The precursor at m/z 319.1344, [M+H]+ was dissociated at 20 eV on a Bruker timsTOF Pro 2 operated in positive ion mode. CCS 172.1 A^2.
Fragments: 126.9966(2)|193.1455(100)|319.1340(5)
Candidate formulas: C12H25Cl2FN2O2 (-1.8 ppm), C14H18N6OS (+2.7 ppm), C11H22N6OS2 (-7.9 ppm), C13H25F3OS2 (-8.7 ppm); 52 CHNOPSFCl formulas within 10 ppm. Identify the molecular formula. C14H18N6OS. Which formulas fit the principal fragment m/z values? 193.1455 C10H17N4+. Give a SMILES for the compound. O=C(Nc1nccs1)N1CCCC(c2nnc3n2CCC3)C1.
